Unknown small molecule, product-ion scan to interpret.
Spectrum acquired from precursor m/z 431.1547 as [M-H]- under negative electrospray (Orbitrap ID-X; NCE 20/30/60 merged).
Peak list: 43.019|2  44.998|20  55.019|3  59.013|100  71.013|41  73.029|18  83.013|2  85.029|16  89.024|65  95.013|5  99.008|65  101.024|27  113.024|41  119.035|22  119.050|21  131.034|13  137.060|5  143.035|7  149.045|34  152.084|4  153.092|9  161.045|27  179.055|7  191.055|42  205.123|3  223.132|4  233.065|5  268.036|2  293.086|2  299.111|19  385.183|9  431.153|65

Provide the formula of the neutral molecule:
C19H28O11
Structure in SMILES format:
OCC1OC(OCCc2ccc(O)cc2)C(OC2OCC(O)(CO)C2O)C(O)C1O
Name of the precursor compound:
Darendoside A
